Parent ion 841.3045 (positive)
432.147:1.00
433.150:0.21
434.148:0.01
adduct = [2M+Na]+
neutral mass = 409.1572
formula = C21H23N5O2S
instrument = Bruker timsTOF Pro 2
collision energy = 40 eV
ccs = 277.2
